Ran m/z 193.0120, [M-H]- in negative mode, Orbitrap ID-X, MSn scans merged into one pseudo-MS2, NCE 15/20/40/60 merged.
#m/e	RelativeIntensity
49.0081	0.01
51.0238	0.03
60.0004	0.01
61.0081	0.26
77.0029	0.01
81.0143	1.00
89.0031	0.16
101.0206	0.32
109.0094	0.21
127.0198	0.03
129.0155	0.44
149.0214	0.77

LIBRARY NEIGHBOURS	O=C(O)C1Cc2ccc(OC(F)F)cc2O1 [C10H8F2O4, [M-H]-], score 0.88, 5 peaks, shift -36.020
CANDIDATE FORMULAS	C7H5F3O3 (+1.0 ppm), C13H6S (+1.3 ppm), C10H7FOS (-4.6 ppm), C5H10N2O2S2 (+4.7 ppm)
FORMULA	C7H5F3O3
FRAGMENTS	149.0214 C6H4F3O-; 129.0155 C6H3F2O-; 109.0094 C6H2FO-; 101.0206 C5H3F2-; 61.0081 C5H-
NAME	2-[4-(trifluoromethyl)furan-2-yl]acetic acid
SMILES	FC(F)(F)c1coc(CC(=O)O)c1
